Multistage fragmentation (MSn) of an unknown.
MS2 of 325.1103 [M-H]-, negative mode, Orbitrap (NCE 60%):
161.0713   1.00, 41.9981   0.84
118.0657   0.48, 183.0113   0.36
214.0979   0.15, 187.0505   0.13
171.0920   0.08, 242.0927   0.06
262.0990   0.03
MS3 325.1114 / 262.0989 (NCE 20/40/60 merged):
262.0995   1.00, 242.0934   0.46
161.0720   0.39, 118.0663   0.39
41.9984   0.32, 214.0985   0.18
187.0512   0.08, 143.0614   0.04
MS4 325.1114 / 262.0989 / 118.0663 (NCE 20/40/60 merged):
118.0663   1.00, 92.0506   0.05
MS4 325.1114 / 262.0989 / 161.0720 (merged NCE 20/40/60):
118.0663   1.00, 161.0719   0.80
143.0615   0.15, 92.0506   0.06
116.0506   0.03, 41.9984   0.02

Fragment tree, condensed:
C14H15F2N4O3-, minus CH2FNO gives C13H13FN3O2-, minus C5H5FN2O2 gives C8H8N-
C14H15F2N4O3-, minus CH2FNO gives C13H13FN3O2-, minus C4H4FNO gives C9H9N2O-
formula	C14H16F2N4O3
smiles	NC(CC(F)F)C(=O)Nc1ccc(C2CC(=O)NC(=O)N2)cc1
